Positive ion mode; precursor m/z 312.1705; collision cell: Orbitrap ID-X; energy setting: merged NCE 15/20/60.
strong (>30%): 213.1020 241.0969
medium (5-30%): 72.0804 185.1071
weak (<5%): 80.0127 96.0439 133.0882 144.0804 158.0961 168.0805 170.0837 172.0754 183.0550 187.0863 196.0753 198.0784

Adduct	[M+H]+
Formula	C18H21N3O2
Groups	amide, benzene ring, pyrrolidine
Smiles	Cc1ccc(-c2ccc(=O)n(C(C)C(=O)N3CCCC3)n2)cc1
